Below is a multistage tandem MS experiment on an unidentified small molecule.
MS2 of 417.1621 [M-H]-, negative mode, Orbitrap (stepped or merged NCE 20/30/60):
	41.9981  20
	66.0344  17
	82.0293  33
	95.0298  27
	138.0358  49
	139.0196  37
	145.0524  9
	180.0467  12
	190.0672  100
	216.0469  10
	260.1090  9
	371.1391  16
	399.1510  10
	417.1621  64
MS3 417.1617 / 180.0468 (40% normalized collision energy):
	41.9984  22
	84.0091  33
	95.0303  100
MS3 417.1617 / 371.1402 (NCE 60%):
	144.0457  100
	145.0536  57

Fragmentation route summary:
C25H22FN2O3-, minus C16H15NO gives C9H7FNO2-
C25H22FN2O3-, minus C2H3F gives C23H19N2O3-
FORMULA	C25H23FN2O3
SMILES	c1cc(F)ccc1C(=O)N1CC(O)CC1C(=O)NCc1ccc(-c2ccccc2)cc1
